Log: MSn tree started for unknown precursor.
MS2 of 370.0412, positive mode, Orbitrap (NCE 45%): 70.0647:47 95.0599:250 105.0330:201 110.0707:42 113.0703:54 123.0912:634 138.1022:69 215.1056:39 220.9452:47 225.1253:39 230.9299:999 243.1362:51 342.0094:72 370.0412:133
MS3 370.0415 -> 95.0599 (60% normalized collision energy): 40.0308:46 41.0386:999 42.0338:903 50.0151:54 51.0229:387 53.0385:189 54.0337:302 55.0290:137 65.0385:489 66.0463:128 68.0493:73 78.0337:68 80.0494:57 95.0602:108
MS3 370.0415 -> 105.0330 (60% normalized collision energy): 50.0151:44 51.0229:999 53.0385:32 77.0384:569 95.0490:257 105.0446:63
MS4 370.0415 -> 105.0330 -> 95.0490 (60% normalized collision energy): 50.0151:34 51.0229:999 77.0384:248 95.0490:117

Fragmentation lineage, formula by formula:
C14H17IN3O+ -(C9H10INO)-> C5H7N2+
C14H17IN3O+ -(C7H12IN3)-> C7H5O+
Which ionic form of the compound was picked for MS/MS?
[M+H]+
Which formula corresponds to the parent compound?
C14H16IN3O
2D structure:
CCn1nc(C)c(NC(=O)c2cccc(I)c2)c1C
